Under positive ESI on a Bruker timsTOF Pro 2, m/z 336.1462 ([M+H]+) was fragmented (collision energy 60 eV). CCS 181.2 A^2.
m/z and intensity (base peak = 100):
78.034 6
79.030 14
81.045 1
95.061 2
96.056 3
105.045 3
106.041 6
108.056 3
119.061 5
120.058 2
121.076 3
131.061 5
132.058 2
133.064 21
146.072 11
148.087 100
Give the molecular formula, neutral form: C18H17N5O2. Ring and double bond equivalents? 13. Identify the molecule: 2-{2-[3-(2,3-dihydro-1-benzofuran-5-yl)-1,2,4-oxadiazol-5-yl]pyrrolidin-1-yl}pyrimidine. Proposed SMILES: c1(-c2ccc3c(c2)CCO3)noc(C2CCCN2c2ncccn2)n1.
